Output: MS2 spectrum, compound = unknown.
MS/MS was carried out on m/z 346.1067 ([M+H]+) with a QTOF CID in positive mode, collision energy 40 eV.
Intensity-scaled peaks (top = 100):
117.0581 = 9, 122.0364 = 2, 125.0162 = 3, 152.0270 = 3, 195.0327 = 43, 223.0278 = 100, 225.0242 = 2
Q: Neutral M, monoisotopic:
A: 345.0993
Q: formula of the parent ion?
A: C16H17ClN5O2+
Q: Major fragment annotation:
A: 223.0278 C10H8ClN2O2+; 195.0327 C9H8ClN2O+; 117.0581 C8H7N+
Q: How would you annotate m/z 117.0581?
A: C8H7N+
Q: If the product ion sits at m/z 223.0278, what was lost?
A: C6H9N3
Q: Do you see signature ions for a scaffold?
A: 125.0162 = chlorobenzyl
Q: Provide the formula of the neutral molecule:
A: C16H16ClN5O2
Q: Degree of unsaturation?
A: 11
Q: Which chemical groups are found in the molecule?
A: amide; urea; benzene ring; pyrazole; aryl chloride
Q: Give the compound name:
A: 1-(4-chloro-3-{2H,4H,5H,6H,7H-pyrazolo[4,3-b]pyridine-4-carbonyl}phenyl)imidazolidin-2-one
Q: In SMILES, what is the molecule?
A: O=C1NCCN1c1ccc(Cl)c(C(=O)N2CCCc3n[nH]cc32)c1
